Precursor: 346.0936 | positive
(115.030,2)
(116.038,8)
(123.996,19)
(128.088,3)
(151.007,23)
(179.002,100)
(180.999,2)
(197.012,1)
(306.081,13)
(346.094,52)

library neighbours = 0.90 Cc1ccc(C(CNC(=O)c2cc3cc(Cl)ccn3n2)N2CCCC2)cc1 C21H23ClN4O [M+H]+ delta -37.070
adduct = [M+H]+
neutral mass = 345.0856
candidate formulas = C15H15ClF3N3O (+2.2 ppm), C15H12FN5O4 (-2.9 ppm), C12H19ClF3N3OS (-7.6 ppm), C18H16FNO3S (+8.2 ppm); 83 CHNOPSFCl formulas within 10 ppm
formula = C15H15ClF3N3O
precursor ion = C15H16ClF3N3O+
fragments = 306.081 C15H14ClFN3O+, 179.002 C8H4ClN2O+, 128.088 C7H11FN+
smiles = CC1(C)C(C(F)(F)F)CCN1C(=O)c1cc2cc(Cl)ccn2n1
name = 1-{5-chloropyrazolo[1,5-a]pyridine-2-carbonyl}-2,2-dimethyl-3-(trifluoromethyl)pyrrolidine
instrument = Bruker timsTOF Pro 2
collision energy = 20/40/60 eV combined
ccs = 171.6
